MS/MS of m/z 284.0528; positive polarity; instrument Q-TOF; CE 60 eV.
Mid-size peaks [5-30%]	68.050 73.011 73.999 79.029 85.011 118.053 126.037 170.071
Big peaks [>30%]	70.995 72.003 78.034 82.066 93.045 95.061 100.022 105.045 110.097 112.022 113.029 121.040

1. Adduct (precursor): [M+H]+
2. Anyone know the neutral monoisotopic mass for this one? 283.0449
3. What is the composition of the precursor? C11H14N3O2S2+
4. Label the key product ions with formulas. 113.029 C5H7NS+, 112.022 C5H6NS+, 105.045 C6H5N2+, 100.022 C4H6NS+, 95.061 C5H7N2+, 93.045 C5H5N2+, 78.034 C5H4N+
5. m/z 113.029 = C5H7NS+
6. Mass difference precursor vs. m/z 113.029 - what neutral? C6H7N2O2S
7. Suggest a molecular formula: C11H13N3O2S2
8. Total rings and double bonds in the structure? 7
9. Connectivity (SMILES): Cc1csc(CNc2ccc(S(C)(=O)=O)nc2)n1
